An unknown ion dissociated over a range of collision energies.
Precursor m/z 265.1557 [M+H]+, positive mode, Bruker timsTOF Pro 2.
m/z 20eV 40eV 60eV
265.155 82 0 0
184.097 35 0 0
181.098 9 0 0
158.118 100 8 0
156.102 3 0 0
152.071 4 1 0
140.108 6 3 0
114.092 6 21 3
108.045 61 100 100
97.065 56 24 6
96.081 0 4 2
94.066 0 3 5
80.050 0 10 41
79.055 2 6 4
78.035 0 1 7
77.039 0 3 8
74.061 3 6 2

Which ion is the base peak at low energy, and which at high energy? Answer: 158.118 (C8H16NO2+) and 108.045 (C6H6NO+), respectively.
Q: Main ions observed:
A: 184.097 C9H14NO3+; 158.118 C8H16NO2+; 114.092 C6H12NO+; 108.045 C6H6NO+; 97.065 C6H9O+; 80.050 C5H6N+
Q: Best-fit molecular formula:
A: C14H20N2O3
Q: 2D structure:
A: Cc1cc[nH]c1C(=O)N1CCOC2(CCCOC2)C1
